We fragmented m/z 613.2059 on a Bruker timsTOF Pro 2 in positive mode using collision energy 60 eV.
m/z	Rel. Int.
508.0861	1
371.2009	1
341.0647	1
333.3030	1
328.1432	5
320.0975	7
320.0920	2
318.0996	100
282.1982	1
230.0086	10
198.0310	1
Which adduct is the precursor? [2M+Na]+. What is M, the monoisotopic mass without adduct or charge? 295.1088. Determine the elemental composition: C14H18ClN3O2. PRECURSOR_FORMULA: C28H36Cl2N6NaO4+. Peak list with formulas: 230.0086 C9H6ClN3NaO+. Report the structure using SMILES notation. CCOC(CC)C(=O)Nc1nc2cc(Cl)ccc2n1C.
